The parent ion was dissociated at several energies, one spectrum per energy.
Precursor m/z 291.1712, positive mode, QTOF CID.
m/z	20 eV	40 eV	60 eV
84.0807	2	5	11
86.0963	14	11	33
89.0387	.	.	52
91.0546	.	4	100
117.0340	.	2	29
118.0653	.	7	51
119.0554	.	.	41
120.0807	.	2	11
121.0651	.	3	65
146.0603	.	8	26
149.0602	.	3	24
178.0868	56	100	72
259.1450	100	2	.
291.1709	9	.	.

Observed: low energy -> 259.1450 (C15H19N2O2+) base peak; high energy -> 91.0546 (C7H7+) base peak.
Precursor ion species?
[M+H]+
Which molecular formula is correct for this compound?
C16H22N2O3
Deduced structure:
COC(=O)c1ccc(C)c(NCC(=O)N2CCCCC2)c1
